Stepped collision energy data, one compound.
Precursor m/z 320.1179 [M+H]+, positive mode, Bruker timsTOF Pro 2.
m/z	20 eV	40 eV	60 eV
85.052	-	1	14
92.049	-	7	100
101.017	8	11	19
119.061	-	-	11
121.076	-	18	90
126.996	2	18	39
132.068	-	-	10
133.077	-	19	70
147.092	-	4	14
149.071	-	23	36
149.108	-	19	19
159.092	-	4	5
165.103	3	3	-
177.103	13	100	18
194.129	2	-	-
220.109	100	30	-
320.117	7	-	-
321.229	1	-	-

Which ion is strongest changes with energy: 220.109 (C11H14N3O2+) at the low end, 92.049 (C6H6N+) at the high end.
formula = C14H17N5O2S
smiles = O=C(NCc1cccnc1N1CCOCC1)Nc1nccs1
